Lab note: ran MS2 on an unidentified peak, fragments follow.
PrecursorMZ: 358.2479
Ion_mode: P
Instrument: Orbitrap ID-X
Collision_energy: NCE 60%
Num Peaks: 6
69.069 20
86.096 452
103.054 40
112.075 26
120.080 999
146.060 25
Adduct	[M+H]+
Precursor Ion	C21H32N3O2+
Diagnostic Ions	120.080 = phenylalanine immonium
Formula	C21H31N3O2
Rdbe	8
Smiles	O=C(NC1CCCCC1)NC(Cc1ccccc1)C(=O)N1CCCCC1
